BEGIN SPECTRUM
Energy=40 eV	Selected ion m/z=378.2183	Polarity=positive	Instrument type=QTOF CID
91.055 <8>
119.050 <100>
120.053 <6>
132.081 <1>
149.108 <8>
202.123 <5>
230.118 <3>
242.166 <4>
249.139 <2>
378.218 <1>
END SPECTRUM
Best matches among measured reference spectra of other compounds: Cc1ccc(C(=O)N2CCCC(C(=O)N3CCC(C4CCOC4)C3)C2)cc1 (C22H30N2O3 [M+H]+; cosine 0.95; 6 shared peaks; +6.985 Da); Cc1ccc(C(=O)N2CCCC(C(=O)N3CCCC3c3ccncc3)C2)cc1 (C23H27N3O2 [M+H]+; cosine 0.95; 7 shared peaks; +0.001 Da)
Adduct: [M+H]+
Exact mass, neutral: 377.2103
Which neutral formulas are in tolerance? C17H33Cl2N5 (-0.7 ppm), C23H27N3O2 (+1.8 ppm), C13H25F2N9O2 (+2.9 ppm), C15H31F4N3OS (-3.6 ppm), C19H23N9 (+9.0 ppm); 43 CHNOPSFCl formulas within 10 ppm
Formula: C23H27N3O2
Main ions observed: 242.166 C15H20N3+; 230.118 C14H16NO2+; 202.123 C13H16NO+; 149.108 C9H13N2+; 119.050 C8H7O+; 91.055 C7H7+
SMILES: Cc1ccc(C(=O)N2CCCC(C(=O)Nc3cc4c(cn3)CCCC4)C2)cc1
Molecule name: 1-(4-methylbenzoyl)-N-(5,6,7,8-tetrahydroisoquinolin-3-yl)piperidine-3-carboxamide
